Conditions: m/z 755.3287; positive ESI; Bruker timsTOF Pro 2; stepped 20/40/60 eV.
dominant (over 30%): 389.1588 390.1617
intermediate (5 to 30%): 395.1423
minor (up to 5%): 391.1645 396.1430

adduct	[2M+Na]+
formula	C20H22N4O3
fragments	389.1588 C20H22N4NaO3+
